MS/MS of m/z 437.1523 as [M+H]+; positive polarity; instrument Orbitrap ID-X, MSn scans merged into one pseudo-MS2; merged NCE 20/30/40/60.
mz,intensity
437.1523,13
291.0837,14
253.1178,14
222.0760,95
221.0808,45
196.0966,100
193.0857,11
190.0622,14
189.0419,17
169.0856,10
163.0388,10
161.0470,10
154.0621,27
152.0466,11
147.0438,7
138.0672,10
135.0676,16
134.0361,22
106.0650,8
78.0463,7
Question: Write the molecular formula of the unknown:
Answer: C18H23F3N2O7
Question: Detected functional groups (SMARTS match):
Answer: ester; alcohol; methoxy; urea; benzene ring; trifluoromethyl
Question: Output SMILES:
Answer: CCOC(=O)C1C(c2cc(OC)c(OC)c(OC)c2)NC(=O)N(C)C1(O)C(F)(F)F
